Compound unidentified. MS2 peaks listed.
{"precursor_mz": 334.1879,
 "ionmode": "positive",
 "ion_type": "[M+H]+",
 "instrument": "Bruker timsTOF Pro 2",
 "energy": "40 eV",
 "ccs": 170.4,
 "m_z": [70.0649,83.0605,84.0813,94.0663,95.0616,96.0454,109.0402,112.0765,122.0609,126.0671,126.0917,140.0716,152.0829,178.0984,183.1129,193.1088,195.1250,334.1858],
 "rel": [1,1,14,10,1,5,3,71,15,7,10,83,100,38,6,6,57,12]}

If [M+H]+ is correct, the neutral compound is 334.1879 - 1.0073 = 333.1806 Da.
Formula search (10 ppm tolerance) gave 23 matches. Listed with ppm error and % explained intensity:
C16H23N5O3 +1.6 ppm, 100%
C13H24FN5O4 -1.8 ppm, 99%
C14H28N3O4P -3.4 ppm, 100%
C10H24N9O2P +4.7 ppm, 100%
Parsimony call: C16H23N5O3 (+1.6 ppm, RDBE 8) beats C14H28N3O4P, which covers the fragments equally but needs more heteroatom kinds.
Diagnostic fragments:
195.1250 C9H15N4O+, loss of C7H9NO2
178.0984 C9H12N3O+, loss of C7H12N2O2
152.0829 C7H10N3O+, loss of C9H14N2O2
140.0716 C7H10NO2+, loss of C9H14N4O
122.0609 C7H8NO+, loss of C9H16N4O2
112.0765 C6H10NO+, loss of C10H14N4O2
84.0813 C5H10N+, loss of C11H14N4O3; tetrahydropyridinium (piperidine type)
Product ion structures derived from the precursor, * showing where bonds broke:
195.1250 *N1CCN(c2nccc(OC)n2)CC1
178.0984 *CCN(CC*)c1nccc(OC)n1
140.0716 *C(=O)C1CCN(C)C(=O)C1
112.0765 *C1CCN(C)C(=O)C1
Taken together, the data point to COc1ccnc(N2CCN(C(=O)C3CCN(C)C(=O)C3)CC2)n1 (C16H23N5O3).
A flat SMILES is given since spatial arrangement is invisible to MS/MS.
